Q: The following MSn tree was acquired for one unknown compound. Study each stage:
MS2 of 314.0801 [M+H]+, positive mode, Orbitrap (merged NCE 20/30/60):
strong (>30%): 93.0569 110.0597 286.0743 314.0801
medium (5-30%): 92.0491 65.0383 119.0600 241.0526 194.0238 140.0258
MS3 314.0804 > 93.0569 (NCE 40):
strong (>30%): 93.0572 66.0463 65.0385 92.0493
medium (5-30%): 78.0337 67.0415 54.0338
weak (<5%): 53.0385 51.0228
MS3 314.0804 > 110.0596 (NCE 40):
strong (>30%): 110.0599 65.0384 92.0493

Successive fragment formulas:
C15H13ClN5O+ -(C9H6ClN4O)-> C6H7N+
FORMULA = C15H12ClN5O
SMILES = O=C(NCc1ccccn1)c1cn(-c2cccc(Cl)c2)nn1
